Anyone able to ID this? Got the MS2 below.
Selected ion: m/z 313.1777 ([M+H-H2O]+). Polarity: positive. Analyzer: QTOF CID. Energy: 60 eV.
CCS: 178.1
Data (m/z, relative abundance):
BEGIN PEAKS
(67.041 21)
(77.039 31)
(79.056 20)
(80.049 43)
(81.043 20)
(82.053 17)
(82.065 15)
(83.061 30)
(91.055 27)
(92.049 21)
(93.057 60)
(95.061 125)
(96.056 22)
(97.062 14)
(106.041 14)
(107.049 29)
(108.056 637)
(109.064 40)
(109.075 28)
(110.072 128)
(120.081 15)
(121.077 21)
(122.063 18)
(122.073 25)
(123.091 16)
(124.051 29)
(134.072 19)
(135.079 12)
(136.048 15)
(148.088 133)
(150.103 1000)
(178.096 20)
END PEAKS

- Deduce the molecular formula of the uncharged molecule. C16H22N6O2
- Identify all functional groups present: lactam; alcohol; pyrazole
- Substance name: 3-[4-(2-cyclopropyl-2-hydroxyethyl)-1H-1,2,3-triazol-1-yl]-1-(1-methyl-1H-pyrazol-4-yl)piperidin-2-one
- Write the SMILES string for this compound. Cn1cc(N2CCCC(n3cc(CC(O)C4CC4)nn3)C2=O)cn1
